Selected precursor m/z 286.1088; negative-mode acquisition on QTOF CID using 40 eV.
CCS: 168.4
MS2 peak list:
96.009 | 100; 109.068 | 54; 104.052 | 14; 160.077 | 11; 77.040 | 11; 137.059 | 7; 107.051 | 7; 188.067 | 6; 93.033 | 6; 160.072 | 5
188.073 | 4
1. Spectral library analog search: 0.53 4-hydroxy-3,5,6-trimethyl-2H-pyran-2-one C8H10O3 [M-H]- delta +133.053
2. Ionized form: [M-H]-
3. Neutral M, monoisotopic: 287.1158
4. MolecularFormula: C16H17NO4
5. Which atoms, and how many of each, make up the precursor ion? C16H16NO4-
6. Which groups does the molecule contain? carboxylic acid; amide; benzene ring; furan
7. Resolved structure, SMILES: Cc1ccc(CCC(=O)NCc2cccc(C(=O)O)c2)o1
